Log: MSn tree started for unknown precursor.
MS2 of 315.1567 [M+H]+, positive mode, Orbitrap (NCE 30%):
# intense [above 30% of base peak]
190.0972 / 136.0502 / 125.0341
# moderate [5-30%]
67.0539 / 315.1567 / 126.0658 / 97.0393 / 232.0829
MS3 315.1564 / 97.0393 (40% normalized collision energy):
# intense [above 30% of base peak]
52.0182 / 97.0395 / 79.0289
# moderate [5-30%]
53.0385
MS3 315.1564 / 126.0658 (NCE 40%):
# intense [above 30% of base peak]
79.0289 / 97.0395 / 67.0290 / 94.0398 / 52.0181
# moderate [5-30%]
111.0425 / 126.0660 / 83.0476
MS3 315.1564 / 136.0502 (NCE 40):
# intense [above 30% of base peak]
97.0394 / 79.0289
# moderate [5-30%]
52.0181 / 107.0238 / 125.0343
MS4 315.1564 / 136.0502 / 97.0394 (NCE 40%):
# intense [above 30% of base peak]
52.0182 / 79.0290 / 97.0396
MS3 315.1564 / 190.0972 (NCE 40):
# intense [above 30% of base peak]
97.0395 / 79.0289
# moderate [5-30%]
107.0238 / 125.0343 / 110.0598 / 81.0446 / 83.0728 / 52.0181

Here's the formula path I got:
C15H19N6O2+, minus C11H14N4O gives C4H5N2O+
C15H19N6O2+, minus C10H11N3O gives C5H8N3O+
C15H19N6O2+, minus C9H13N3O gives C6H6N3O+, minus C2HN gives C4H5N2O+
C15H19N6O2+, minus C5H7N3O gives C10H12N3O+
- Give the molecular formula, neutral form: C15H18N6O2
- Canonical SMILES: COc1nccnc1NC1CCN(C(=O)c2cnccn2)CC1
- Name: 3-METHOXY-N-[1-(PYRAZINE-2-CARBONYL)PIPERIDIN-4-YL]PYRAZIN-2-AMINE
